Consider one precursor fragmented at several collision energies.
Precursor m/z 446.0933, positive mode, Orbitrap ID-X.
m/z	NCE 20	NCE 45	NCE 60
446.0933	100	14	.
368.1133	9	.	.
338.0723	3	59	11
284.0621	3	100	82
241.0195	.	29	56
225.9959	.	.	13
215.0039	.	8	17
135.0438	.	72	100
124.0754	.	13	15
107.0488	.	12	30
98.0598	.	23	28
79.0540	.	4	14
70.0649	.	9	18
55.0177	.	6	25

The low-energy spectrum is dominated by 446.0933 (C21H21ClN3O4S+), the high-energy spectrum by 135.0438 (C8H7O2+).
Adduct	[M+H]+
Fragments	338.0723 C15H17ClN3O2S+; 284.0621 C12H15ClN3OS+; 241.0195 C10H10ClN2OS+; 215.0039 C8H8ClN2OS+; 135.0438 C8H7O2+; 124.0754 C7H10NO+; 107.0488 C7H7O+; 98.0598 C5H8NO+
Formula	C21H20ClN3O4S
Smiles	COc1ccc(Cl)c2sc(N3CCN(C(=O)C4COc5ccccc5O4)CC3)nc12
